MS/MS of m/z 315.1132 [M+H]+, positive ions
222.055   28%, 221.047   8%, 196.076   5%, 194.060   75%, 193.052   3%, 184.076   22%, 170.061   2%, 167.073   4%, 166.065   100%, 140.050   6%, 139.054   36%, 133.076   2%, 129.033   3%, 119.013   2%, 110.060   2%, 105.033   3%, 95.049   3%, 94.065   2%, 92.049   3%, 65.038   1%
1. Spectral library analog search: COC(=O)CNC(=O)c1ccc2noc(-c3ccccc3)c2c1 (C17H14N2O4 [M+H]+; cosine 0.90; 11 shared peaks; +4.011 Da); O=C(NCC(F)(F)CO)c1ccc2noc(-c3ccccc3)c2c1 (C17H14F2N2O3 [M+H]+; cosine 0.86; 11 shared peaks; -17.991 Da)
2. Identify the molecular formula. C20H14N2O2
3. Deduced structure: O=C(Nc1ccccc1)c1ccc2noc(-c3ccccc3)c2c1
4. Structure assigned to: N,3-diphenyl-2,1-benzoxazole-5-carboxamide
5. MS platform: Orbitrap ID-X
6. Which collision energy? NCE 60
